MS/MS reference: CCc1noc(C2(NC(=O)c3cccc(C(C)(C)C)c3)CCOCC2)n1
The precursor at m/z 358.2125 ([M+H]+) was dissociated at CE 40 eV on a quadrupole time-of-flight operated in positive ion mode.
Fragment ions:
mass: 91.0549 105.0703 133.1017 161.0967
RelativeIntensity: 3 6 13 100
annotation: - - [C10H13+] [C11H13O+]
Ion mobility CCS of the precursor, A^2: 191.8
